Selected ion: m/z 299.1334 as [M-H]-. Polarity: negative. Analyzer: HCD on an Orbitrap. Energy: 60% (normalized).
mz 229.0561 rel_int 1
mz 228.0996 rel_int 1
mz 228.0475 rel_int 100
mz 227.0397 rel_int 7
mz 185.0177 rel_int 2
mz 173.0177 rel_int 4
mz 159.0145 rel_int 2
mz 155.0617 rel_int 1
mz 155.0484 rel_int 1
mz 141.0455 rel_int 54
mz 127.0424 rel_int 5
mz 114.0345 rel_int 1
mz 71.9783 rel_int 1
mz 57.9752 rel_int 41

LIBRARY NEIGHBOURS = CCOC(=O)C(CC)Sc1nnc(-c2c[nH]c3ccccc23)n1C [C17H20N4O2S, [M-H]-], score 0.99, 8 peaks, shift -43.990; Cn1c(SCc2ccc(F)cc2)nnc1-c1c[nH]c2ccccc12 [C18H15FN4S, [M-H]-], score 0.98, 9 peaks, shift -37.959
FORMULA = C16H20N4S
GROUPS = thioether; benzene ring; indole
SMILES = CC(C)CCSc1nnc(-c2c[nH]c3ccccc23)n1C
